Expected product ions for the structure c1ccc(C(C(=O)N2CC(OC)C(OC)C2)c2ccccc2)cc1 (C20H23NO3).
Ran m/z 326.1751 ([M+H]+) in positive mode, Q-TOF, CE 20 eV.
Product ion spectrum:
**Strong** 132.1027 [C6H14NO2+],167.0861 [C13H11+],326.1762 [C20H24NO3+]
**Medium** 100.0764 [C5H10NO+]
**Weak** 220.1341 [C13H18NO2+]
CCS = 177.0
